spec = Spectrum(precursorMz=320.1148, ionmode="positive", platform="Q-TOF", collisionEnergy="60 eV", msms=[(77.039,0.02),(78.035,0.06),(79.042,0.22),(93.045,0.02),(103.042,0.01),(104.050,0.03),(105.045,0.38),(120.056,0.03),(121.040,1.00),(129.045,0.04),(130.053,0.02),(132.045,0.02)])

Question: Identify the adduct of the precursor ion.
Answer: [M+H]+
Question: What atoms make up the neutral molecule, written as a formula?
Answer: C17H13N5O2
Question: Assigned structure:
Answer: Cc1noc2nc(C3CC3)cc(-c3nc(-c4ccncc4)no3)c12
